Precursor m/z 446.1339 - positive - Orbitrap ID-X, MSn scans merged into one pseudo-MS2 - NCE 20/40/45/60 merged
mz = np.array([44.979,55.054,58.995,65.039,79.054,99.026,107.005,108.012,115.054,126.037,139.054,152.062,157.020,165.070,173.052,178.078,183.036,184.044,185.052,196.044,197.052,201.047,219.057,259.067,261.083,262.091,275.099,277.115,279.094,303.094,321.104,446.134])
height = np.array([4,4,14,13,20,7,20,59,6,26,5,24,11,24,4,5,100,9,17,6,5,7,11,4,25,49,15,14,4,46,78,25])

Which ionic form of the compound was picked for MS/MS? [M]+
Anyone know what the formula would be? C26H25NO2PS+
Which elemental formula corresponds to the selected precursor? C26H25NO2PS+
What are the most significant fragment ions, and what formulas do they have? 321.104 C20H18O2P+; 303.094 C20H16OP+; 183.036 C12H8P+
Neutral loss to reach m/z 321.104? C6H7NS
Suggested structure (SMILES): Cc1ncsc1CCOC(=O)C[P+](c1ccccc1)(c1ccccc1)c1ccccc1
